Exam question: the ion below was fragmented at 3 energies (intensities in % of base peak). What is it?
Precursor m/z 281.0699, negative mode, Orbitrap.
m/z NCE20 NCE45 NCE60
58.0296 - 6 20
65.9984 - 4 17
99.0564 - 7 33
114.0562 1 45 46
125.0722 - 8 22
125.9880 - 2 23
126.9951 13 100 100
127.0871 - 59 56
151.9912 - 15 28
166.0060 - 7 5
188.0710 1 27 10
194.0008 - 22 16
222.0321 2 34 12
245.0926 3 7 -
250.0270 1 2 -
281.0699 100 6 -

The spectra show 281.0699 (C13H14ClN2O3-) as the strongest signal at low energy, with 126.9951 (C6H4ClO-) taking its place at high energy.
Identify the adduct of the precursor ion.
[M-H]-
Peak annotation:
222.0321 C11H9ClNO2-, 194.0008 C9H5ClNO2-, 188.0710 C11H10NO2-, 151.9912 C7H3ClNO-, 127.0871 C6H11N2O-, 126.9951 C6H4ClO-, 125.9880 C6H3ClO-, 125.0722 C6H9N2O-
Molecular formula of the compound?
C13H15ClN2O3
What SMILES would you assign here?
O=C(NC)C1CCCN1C(=O)c1ccc(O)c(Cl)c1
